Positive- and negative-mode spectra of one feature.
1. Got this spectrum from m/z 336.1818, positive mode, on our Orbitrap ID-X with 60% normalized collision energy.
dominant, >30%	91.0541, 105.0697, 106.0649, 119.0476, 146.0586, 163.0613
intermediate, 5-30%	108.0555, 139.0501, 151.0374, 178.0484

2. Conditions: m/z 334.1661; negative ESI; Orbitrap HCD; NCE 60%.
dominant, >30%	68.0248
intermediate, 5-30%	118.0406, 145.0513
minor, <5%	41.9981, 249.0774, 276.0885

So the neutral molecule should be 335.1745 from 336.1818 as [M+H]+, 335.1734 from 334.1661 as [M-H]-.
Formula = C19H21N5O
Fragments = from the [M-H]- precursor, 145.0513 C7H5N4-, 68.0248 C2H2N3-, 41.9981 CNO-
Smiles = CC(C)(C)C(NC(=O)c1ccnc(-n2cncn2)c1)c1ccccc1
